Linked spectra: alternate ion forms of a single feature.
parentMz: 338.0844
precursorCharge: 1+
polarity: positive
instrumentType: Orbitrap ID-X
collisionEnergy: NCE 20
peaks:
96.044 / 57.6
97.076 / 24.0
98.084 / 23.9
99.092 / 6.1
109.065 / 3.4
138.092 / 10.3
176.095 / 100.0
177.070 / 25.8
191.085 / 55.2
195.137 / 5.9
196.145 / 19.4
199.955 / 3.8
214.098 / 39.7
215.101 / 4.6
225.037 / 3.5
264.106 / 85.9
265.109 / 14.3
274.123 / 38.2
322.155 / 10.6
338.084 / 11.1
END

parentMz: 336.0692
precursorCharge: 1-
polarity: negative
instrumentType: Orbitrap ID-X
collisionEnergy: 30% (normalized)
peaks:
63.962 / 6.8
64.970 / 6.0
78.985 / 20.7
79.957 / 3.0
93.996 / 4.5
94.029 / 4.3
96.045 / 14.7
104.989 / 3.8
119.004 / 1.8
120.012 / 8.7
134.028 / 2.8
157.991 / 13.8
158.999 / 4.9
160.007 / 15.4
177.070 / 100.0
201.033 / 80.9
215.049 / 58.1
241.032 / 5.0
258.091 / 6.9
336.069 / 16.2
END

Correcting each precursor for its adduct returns 337.0771 from 338.0844 as [M+H]+, 337.0765 from 336.0692 as [M-H]-.
1. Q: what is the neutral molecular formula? C11H19N3O5S2
2. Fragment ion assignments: from the [M-H]- precursor, 215.049 C8H11N2O3S-; 201.033 C7H9N2O3S-; 177.070 C6H13N2O2S-; 160.007 C5H6NO3S-; 78.985 CH3O2S-
3. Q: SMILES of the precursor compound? Cc1cc(CS(=O)(=O)N2CCN(S(C)(=O)=O)C(C)C2)on1
